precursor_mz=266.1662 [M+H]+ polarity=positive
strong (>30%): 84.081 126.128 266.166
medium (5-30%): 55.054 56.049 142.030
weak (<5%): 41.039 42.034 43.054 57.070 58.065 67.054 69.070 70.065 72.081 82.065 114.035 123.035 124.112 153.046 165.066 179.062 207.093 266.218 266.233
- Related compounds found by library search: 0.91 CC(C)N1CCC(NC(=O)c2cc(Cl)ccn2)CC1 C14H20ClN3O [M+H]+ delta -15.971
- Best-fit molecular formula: C14H20FN3O
- Major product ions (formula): 126.128 C8H16N+; 84.081 C5H10N+; 56.049 C3H6N+
- For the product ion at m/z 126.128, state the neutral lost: C6H5FN2O
- Are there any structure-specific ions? 84.081 = tetrahydropyridinium (piperidine type)
- Calc. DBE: 6
- Proposed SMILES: CC(C)N1CCC(NC(=O)c2ccc(F)cn2)CC1
- Which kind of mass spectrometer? Orbitrap ID-X
- Energy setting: NCE 20/45/60 merged
